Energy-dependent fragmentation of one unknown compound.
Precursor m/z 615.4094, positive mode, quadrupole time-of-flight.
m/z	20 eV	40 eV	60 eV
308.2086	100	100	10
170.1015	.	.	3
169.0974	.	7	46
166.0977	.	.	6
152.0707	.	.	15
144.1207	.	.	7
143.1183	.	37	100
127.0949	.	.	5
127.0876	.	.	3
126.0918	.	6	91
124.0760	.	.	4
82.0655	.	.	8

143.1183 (C7H15N2O+) becomes the base peak at high energy, while 308.2086 (C15H26N5O2+) holds that role at low energy.
- Which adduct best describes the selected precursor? [2M+H]+
- For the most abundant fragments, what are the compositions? 308.2086 C15H26N5O2+; 169.0974 C8H13N2O2+; 152.0707 C8H10NO2+; 143.1183 C7H15N2O+; 126.0918 C7H12NO+
- Molecular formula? C15H25N5O2
- Proposed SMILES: Cc1[nH]ncc1CCCNC(=O)N1CCC(CC(N)=O)CC1
